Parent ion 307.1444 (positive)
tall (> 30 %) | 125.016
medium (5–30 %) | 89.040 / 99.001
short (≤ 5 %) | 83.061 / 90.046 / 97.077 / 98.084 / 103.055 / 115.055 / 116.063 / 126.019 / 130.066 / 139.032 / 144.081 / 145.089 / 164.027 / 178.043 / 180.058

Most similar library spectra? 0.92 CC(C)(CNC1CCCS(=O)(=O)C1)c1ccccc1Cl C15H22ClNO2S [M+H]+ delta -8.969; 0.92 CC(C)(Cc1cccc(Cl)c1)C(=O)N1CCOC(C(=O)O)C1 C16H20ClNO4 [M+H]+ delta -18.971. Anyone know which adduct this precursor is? [M+H]+. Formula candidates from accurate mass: C12H23F4O2P (-0.2 ppm), C12H18N8S (-1.3 ppm), C13H24Cl2N4 (-2.2 ppm), C14H19ClN6 (+3.8 ppm); 32 CHNOPSFCl formulas within 10 ppm. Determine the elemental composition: C14H19ClN6. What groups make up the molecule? tertiary amine; benzene ring; piperazine; aryl chloride. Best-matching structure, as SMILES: Cn1nnc(CN2CCN(Cc3cccc(Cl)c3)CC2)n1. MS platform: Bruker timsTOF Pro 2. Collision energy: 60 eV. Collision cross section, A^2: 168.7.
